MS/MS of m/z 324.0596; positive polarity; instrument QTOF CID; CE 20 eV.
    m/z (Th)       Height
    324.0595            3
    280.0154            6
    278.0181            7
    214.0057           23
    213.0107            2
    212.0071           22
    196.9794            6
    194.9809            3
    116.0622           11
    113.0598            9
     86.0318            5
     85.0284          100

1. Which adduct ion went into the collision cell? [M+H]+
2. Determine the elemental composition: C15H18BrNO2
3. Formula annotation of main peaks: 278.0181 C13H13BrNO+, 212.0071 C9H11BrN+, 194.9809 C9H8Br+, 116.0622 C9H8+, 113.0598 C6H9O2+, 85.0284 C4H5O2+
4. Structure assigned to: N-[2-(2-bromophenyl)cyclopropyl]-2-ethoxycyclopropane-1-carboxamide
5. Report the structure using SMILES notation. CCOC1CC1C(=O)NC1CC1c1ccccc1Br
